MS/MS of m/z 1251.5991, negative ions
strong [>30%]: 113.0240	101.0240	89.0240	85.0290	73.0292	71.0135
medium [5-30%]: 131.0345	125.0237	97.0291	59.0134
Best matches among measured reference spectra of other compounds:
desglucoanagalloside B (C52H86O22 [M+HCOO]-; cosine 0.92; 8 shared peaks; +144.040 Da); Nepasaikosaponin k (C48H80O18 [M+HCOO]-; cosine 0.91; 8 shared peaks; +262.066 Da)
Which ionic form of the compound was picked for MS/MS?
[M+HCOO]-
Enter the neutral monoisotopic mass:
1206.6033
Provide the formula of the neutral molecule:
C58H94O26
Label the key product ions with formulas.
101.0240 C4H5O3-, 85.0290 C4H5O2-, 71.0135 C3H3O2-
Is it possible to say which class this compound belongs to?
Triterpenoids
To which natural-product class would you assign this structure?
Terpenoids / Triterpenoids / Oleanane triterpenoids
2D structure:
C12CCC3C4C(C)(O)CC(C=C(C)C)OC45CC3(CO5)C1(C)CCC1C(C)(C)C(OC3OCC(O)C(OC4OC(COC5OC(CO)C(O)C(O)C5O)C(O)C(O)C4OC4OCC(O)C(O)C4O)C3OC3OC(C)C(O)C(O)C3O)CCC12C
Title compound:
Jujuboside A
Instrument:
Orbitrap ID-X
Collision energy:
60% (normalized)
